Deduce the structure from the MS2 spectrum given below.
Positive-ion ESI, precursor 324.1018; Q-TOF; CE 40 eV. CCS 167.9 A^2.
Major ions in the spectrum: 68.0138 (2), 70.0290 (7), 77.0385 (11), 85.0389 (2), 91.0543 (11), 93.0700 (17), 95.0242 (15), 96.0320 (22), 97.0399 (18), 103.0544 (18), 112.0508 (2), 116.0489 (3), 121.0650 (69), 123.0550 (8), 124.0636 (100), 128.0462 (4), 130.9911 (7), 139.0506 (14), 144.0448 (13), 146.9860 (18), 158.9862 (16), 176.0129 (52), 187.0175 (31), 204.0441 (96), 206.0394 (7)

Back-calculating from [M+H]+, 324.1018 - 1.0073 yields a neutral mass of 323.0945 Da.
At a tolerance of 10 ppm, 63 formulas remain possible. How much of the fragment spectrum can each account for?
C14H17N3O4S +1.7 ppm, 100%
C11H18FN3O5S -1.8 ppm, 97%
C11H15F2N3O6 +5.1 ppm, 97%
The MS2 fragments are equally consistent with C14H17N3O4S and with C11H15F2N3O6; C14H17N3O4S is the formula (+1.7 ppm, RDBE 8).
Product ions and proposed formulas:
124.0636 C6H8N2O+, loss of C8H10NO3S
121.0650 C8H9O+, loss of C6H9N3O3S
103.0544 C8H7+, loss of C6H11N3O4S
97.0399 C4H5N2O+, loss of C10H13NO3S
96.0320 C4H4N2O+, loss of C10H14NO3S
Solution: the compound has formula C14H17N3O4S and SMILES CC(NS(=O)(=O)c1cnn2c1OCCC2)c1cccc(O)c1.
